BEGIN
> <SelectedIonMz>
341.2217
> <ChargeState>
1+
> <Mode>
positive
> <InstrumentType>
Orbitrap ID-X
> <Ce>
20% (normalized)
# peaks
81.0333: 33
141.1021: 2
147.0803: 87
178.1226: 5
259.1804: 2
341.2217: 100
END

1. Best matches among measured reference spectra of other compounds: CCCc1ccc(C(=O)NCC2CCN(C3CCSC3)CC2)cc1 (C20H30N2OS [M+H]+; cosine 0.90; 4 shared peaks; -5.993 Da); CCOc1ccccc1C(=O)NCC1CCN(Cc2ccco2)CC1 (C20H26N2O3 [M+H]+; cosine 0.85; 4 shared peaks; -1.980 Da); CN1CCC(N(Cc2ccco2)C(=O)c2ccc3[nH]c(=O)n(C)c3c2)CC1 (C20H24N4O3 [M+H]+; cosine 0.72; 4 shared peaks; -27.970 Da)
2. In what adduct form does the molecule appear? [M+H]+
3. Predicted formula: C21H28N2O2
4. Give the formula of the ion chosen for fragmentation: C21H29N2O2+
5. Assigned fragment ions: 178.1226 C11H16NO+; 147.0803 C10H11O+; 81.0333 C5H5O+
6. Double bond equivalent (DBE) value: 9
7. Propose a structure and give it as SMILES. Cc1cc(C)c(C(=O)NCC2CCN(Cc3ccco3)CC2)c(C)c1
